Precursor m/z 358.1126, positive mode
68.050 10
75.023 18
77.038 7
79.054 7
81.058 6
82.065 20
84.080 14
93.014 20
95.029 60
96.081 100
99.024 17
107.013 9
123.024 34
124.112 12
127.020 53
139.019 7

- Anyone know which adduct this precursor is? [M+H]+
- Composition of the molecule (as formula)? C16H20FNO5S
- Label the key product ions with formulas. 123.024 C7H4FO+, 96.081 C6H10N+, 95.029 C6H4F+
- Structure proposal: O=C(O)COc1ccc(S(=O)(=O)N2CCCC(C3CC3)C2)cc1F
- Compound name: 2-{4-[(3-cyclopropylpiperidin-1-yl)sulfonyl]-2-fluorophenoxy}acetic acid
- Instrument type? Bruker timsTOF Pro 2
- Collision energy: 60 eV
- Collision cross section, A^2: 179.9
